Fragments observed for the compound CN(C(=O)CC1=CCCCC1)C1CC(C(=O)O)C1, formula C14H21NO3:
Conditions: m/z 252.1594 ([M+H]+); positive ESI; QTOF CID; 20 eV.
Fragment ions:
81.070 2
84.081 2
95.086 14
99.045 28
112.076 100
123.081 16
128.071 4
130.087 53
156.066 15
234.150 17
252.160 85
